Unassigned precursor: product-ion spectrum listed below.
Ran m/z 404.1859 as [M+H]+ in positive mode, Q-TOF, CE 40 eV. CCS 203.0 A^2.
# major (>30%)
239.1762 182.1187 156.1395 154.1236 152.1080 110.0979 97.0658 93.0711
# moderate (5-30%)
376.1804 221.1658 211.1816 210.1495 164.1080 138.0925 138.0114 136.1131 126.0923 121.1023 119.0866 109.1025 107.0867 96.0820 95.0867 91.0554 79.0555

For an [M+H]+ ion, the uncharged species has mass 404.1859 - 1.0073 = 403.1786 Da.
formula_candidates=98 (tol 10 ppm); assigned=C20H26ClN5O2; error=+2.8 ppm; rdbe=10
Sub-formulas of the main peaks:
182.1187 C10H16NO2+, loss of C10H11ClN4
156.1395 C9H18NO+, loss of C11H9ClN4O
154.1236 C9H16NO+, loss of C11H11ClN4O
152.1080 C9H14NO+, loss of C11H13ClN4O
138.0925 C8H12NO+, loss of C12H15ClN4O
136.1131 C9H14N+, loss of C11H13ClN4O2
110.0979 C7H12N+, loss of C13H15ClN4O2
97.0658 C6H9O+, loss of C14H18ClN5O
93.0711 C7H9+, loss of C13H18ClN5O2
Explained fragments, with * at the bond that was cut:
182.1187 *C(=O)N1CCCC2(CCOCC2)C1
156.1395 *N1CCCC2(CCOCC2)C1
154.1236 *N1CCCC2(CCOCC2)C1
152.1080 *N1CCCC2(CCOCC2)C1
Correct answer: CCC(C(=O)N1CCCC2(CCOCC2)C1)n1nnc(-c2ccc(Cl)cc2)n1 with formula C20H26ClN5O2
